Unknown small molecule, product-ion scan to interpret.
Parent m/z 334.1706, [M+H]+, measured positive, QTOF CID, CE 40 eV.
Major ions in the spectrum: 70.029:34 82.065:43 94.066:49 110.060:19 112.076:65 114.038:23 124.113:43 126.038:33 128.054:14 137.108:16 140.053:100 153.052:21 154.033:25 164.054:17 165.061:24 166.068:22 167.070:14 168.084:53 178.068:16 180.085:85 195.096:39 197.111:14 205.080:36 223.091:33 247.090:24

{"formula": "C16H23N5OS", "smiles": "Cc1nc(C2CCCN(C(=O)c3cn(C(C)C)nn3)C2)sc1C"}
